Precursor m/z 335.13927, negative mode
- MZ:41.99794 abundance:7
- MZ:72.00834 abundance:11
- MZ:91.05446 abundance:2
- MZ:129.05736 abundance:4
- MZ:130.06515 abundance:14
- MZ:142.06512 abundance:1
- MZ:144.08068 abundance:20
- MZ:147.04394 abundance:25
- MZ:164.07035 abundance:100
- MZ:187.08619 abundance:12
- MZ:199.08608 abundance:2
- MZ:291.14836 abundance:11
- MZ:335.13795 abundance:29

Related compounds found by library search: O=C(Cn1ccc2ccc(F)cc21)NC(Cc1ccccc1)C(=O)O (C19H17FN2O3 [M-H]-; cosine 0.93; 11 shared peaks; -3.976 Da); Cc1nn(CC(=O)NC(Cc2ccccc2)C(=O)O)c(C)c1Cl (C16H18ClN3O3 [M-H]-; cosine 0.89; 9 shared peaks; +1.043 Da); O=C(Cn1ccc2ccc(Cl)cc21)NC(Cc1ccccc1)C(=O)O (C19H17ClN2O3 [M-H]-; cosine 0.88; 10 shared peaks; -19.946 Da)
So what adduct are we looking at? [M-H]-
What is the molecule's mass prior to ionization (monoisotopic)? 336.1474
Give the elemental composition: C20H20N2O3
Top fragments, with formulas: 164.07035 C9H10NO2-, 147.04394 C9H7O2-, 144.08068 C10H10N-
Which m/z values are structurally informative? 41.99794 = cyanate
Chemotaxonomic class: Amino acids, peptides, and analogues
Structure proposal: c1ccccc1CC(NC(=O)Cn1c(C)cc2ccccc21)C(=O)O
What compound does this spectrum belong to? EiM08-12773
Instrument: Orbitrap ID-X
Energy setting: stepped or merged NCE 20/30/60
